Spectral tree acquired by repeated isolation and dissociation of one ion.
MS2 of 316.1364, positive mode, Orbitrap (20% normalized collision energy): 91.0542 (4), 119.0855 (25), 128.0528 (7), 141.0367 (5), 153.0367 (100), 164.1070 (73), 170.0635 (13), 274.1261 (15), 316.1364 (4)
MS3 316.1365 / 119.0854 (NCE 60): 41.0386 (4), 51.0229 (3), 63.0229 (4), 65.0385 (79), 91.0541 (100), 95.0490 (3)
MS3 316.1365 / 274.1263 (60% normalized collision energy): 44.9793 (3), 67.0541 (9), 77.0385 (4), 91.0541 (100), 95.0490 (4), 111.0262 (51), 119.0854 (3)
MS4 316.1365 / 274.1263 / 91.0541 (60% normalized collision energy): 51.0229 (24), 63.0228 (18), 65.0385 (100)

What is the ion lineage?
C18H22NO2S+, minus C9H11NO2S gives C9H11+
C18H22NO2S+, minus C2H2O gives C16H20NOS+, minus C9H13NOS gives C7H7+
adduct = [M+H]+
formula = C18H21NO2S
smiles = CCC(C(=O)NCCc1ccc(C(C)=O)s1)c1ccccc1
